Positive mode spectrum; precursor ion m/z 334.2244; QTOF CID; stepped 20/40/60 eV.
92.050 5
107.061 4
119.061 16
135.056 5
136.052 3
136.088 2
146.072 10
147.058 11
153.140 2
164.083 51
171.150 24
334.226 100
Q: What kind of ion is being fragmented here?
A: [M+H]+
Q: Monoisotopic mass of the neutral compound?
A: 333.2165
Q: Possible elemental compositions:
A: C14H28FN5O3 (-1.5 ppm), C17H27N5O2 (+1.9 ppm), C16H32ClN3O2 (-3.5 ppm), C12H27F4N5O (+5.9 ppm), C16H31NO6 (+6.0 ppm); 12 CHNOPSFCl formulas within 10 ppm
Q: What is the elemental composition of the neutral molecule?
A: C17H27N5O2
Q: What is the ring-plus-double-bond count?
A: 7
Q: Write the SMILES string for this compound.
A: O=C(c1cn[nH]c1C1CCNC1)N1CCN(C2CCCC2O)CC1
Q: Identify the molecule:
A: 2-{4-[5-(pyrrolidin-3-yl)-1H-pyrazole-4-carbonyl]piperazin-1-yl}cyclopentan-1-ol
